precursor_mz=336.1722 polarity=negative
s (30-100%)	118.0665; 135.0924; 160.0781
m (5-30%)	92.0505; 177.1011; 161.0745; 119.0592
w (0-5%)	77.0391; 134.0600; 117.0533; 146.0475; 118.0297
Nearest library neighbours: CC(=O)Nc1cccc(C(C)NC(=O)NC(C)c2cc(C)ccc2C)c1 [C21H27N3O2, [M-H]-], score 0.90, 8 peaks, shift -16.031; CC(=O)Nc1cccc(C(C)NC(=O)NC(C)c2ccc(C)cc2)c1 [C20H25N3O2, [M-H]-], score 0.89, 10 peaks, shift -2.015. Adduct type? [M-H]-. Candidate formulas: C20H23N3O2 (+1.3 ppm), C15H26F3N3S (-1.4 ppm), C12H28ClN7S (-6.1 ppm), C14H28ClN3O4 (+7.8 ppm); 30 CHNOPSFCl formulas within 10 ppm. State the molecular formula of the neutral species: C20H23N3O2. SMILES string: CC(=O)Nc1cccc(C(C)NC(=O)NC2CCc3ccccc32)c1. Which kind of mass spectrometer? Bruker timsTOF Pro 2. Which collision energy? 60 eV. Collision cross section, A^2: 181.8.
